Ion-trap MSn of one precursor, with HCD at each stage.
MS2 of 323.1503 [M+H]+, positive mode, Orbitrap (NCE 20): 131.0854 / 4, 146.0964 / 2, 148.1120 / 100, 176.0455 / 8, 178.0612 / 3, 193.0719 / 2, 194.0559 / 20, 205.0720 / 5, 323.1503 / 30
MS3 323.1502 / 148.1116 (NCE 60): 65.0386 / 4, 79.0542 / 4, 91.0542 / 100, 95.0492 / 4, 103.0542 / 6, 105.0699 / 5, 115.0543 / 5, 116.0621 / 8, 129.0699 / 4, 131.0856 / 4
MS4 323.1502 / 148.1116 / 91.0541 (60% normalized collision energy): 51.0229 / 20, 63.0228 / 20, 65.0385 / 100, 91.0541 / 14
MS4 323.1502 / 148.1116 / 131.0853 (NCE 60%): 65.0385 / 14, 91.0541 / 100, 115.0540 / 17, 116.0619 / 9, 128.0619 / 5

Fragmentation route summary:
C18H19N4O2+, minus C8H5N3O2 gives C10H14N+, minus C3H7N gives C7H7+
C18H19N4O2+, minus C8H5N3O2 gives C10H14N+, minus H3N gives C10H11+
Neutral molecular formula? C18H18N4O2
Give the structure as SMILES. Cc1cc2[nH]c(=O)c(C(=O)N3CCC(c4ccccc4)C3)cn2n1
